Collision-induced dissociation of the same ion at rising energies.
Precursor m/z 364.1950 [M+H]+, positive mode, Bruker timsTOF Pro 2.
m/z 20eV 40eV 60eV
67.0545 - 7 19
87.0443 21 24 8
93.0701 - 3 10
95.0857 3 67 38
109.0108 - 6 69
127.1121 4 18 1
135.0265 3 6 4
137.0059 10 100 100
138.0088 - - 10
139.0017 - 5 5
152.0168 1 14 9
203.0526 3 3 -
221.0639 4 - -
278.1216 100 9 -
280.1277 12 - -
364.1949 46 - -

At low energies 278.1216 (C15H20NO2S+) dominates the spectrum; 137.0059 (C7H5OS+) does so at high energies.
FRAGMENTS	278.1216 C15H20NO2S+, 152.0168 C7H6NOS+, 137.0059 C7H5OS+, 127.1121 C8H15O+, 109.0108 C6H5S+, 95.0857 C7H11+, 93.0701 C7H9+, 67.0545 C5H7+
FORMULA	C20H29NO3S
SMILES	COC1C(C)C(NC(=O)c2ccccc2SCC2CCCO2)C1(C)C
